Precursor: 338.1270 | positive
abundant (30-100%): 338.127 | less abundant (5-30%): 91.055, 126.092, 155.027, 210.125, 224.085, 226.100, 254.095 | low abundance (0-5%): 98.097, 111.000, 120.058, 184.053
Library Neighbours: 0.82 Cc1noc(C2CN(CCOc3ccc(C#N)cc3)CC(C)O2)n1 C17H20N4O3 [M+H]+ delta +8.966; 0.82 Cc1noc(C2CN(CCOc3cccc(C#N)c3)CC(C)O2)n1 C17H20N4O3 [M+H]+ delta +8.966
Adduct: [M+H]+
Formula: C16H20ClN3O3
Rdbe: 8
Smiles: Cc1noc(C2CN(CCOc3cccc(Cl)c3)CC(C)O2)n1
Instrument: Bruker timsTOF Pro 2
Collision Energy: stepped 20/40/60 eV
Ccs: 186.0
